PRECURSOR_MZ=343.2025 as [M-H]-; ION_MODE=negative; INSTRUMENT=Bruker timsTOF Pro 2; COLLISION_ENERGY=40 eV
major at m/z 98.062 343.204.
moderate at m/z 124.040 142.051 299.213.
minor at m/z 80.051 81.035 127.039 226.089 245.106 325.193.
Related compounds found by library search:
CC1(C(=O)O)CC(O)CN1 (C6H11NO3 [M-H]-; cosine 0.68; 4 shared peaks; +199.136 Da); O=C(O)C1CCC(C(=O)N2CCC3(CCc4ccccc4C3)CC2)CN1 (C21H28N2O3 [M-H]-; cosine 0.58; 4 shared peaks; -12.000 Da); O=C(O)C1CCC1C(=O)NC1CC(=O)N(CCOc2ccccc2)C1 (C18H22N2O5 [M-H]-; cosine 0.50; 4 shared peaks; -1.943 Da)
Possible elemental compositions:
C20H28N2O3 (-0.6 ppm), C19H33ClO3 (-5.9 ppm), C21H26F2N2 (+9.8 ppm); 26 CHNOPSFCl formulas within 10 ppm
Proposed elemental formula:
C20H28N2O3
Which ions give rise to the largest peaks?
299.213 C19H27N2O-; 142.051 C6H8NO3-; 124.040 C6H6NO2-; 98.062 C5H8NO-
Q: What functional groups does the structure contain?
carboxylic acid; amide; tertiary amine; benzene ring; piperidine
Compound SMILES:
CC1CCCCN1Cc1ccccc1CNC(=O)C1CC(C(=O)O)C1
